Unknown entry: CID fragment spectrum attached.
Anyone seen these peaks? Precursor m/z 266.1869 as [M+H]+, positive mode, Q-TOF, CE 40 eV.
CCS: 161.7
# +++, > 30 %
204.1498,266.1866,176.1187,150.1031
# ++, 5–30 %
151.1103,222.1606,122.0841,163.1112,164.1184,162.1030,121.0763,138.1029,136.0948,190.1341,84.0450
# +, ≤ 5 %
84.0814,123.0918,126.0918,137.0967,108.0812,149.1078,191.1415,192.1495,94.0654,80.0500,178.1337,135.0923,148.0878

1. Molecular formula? C14H23N3O2
2. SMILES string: CCc1nc(C)cc(N2CCCC(OCCO)C2)n1
